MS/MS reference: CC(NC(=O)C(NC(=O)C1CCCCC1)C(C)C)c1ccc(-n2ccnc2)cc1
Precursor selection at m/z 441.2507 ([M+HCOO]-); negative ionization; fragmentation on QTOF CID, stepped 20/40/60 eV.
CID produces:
[395.2458 | 100 "C23H31N4O2-" / 285.1724 | 32 "C16H21N4O-" / 143.0616 | 7 "C9H7N2-" / 270.1512 | 2 "C17H20NO2-"]
